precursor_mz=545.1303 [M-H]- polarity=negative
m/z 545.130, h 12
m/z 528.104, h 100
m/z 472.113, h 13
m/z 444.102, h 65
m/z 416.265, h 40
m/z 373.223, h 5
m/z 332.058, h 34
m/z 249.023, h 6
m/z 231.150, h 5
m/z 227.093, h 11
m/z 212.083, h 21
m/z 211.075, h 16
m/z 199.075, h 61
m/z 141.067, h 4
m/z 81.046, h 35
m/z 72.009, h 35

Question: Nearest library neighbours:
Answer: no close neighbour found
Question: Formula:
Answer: C25H22ClF3N6O3
Question: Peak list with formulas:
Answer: 528.104 C25H18ClF3N5O3-, 227.093 C12H11N4O-, 212.083 C12H10N3O-, 81.046 C4H5N2-, 72.009 C2H2NO2-
Question: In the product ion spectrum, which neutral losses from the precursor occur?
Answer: H3N (ammonia) to 528.104
Question: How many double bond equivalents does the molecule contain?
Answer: 16
Question: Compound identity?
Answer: Telotristat
Question: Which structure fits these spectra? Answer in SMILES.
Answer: Cc1ccn(-c2cc(Cl)ccc2C(Oc2cc(-c3ccc(CC(N)C(=O)O)cc3)nc(N)n2)C(F)(F)F)n1
Question: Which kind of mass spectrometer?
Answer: Orbitrap ID-X
Question: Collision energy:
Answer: NCE 30
